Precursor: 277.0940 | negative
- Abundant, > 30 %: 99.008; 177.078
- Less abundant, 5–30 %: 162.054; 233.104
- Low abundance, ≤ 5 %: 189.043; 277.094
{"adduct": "[M-H]-", "formula": "C12H14N4O4", "fragments": "233.104 C11H13N4O2-, 177.078 C8H9N4O-, 99.008 C4H3O3-", "smiles": "Cn1c(=O)n(C)c2nc(NC(=O)CCC(=O)O)ccc21", "name": "3-({1,3-dimethyl-2-oxo-1H,2H,3H-imidazo[4,5-b]pyridin-5-yl}carbamoyl)propanoic acid", "instrument": "Bruker timsTOF Pro 2", "collision_energy": "20 eV", "ccs": "170.6"}
